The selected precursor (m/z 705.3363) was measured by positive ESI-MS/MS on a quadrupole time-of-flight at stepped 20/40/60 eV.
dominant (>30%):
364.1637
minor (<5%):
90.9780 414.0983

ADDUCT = [2M+Na]+
FORMULA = C19H23N3O3
SMILES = CCCn1nc(C(=O)N2CC(C)OC(c3ccccc3)C2)ccc1=O
